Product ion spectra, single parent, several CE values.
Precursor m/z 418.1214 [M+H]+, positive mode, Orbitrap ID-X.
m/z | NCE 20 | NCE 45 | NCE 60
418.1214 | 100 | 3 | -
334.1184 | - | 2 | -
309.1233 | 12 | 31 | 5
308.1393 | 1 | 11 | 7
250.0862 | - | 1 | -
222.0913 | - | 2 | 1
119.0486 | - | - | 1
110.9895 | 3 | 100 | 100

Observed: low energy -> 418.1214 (C23H20N3O3S+) base peak; high energy -> 110.9895 (C5H3OS+) base peak.
Fragments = 308.1393 C18H18N3O2+, 110.9895 C5H3OS+
Formula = C23H19N3O3S
Smiles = c1(-c2c(NC(=O)c3cccs3)n(-c3ccccc3)nc(C)c2=O)ccc(OC)cc1
